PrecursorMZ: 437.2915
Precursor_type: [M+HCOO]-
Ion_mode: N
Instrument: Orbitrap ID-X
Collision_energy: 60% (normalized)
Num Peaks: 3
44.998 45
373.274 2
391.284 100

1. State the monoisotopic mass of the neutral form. 392.2927
2. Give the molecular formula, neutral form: C24H40O4
3. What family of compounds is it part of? Steroids and steroid derivatives / Bile acids, alcohols and derivatives
4. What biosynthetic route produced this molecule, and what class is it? Terpenoids / Steroids
5. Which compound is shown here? Hyodeoxycholic acid
6. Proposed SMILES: CC(CCC(=O)O)C1CCC2C3CC(O)C4CC(O)CCC4(C)C3CCC12C
7. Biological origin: Mus musculus, Ginkgo biloba
